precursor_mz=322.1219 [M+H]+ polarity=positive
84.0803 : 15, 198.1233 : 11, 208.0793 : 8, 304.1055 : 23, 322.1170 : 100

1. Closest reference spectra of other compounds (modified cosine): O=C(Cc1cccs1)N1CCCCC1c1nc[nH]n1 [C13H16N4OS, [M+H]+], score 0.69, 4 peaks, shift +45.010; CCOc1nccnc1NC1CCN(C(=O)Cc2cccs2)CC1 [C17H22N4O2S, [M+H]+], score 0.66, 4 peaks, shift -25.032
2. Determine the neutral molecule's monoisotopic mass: 321.1147
3. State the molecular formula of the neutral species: C15H19N3O3S
4. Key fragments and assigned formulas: 208.0793 C11H14NOS+, 198.1233 C9H16N3O2+, 84.0803 C5H10N+
5. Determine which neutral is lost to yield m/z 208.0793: C4H6N2O2
6. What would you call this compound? 1-{3-[(3-methyl-1,2,4-oxadiazol-5-yl)methoxy]piperidino}-2-(3-thienyl)-1-ethanone
7. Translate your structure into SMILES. Cc1noc(COC2CCCN(C(=O)Cc3ccsc3)C2)n1
8. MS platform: Orbitrap ID-X
9. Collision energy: NCE 20%
